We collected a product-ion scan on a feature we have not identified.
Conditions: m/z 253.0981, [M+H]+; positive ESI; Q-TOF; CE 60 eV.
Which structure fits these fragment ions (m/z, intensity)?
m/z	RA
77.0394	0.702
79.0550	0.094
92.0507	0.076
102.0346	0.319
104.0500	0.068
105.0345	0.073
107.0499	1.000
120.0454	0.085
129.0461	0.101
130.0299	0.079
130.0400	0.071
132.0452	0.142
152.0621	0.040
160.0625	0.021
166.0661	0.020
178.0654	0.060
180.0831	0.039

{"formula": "C15H12N2O2", "smiles": "O=c1[nH]c(Cc2ccc(O)cc2)nc2ccccc12", "name": "2-(4-hydroxybenzyl)quinazolin-4(3H)-one", "main_genus": "Isaria"}
